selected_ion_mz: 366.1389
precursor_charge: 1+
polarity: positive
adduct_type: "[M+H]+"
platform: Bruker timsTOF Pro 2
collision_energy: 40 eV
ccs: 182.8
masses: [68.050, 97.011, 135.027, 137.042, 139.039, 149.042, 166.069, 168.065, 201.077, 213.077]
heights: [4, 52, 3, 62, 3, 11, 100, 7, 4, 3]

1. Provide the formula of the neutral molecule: C19H19N5OS
2. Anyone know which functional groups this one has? tertiary amine; benzene ring; pyrrolidine; thiophene; pyrimidine
3. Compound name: 4-methyl-1-{[2-(thiophen-3-yl)pyrrolidin-1-yl]methyl}-4H,5H-[1,2,4]triazolo[4,3-a]quinazolin-5-one
4. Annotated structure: Cn1c(=O)c2ccccc2n2c(CN3CCCC3c3ccsc3)nnc12
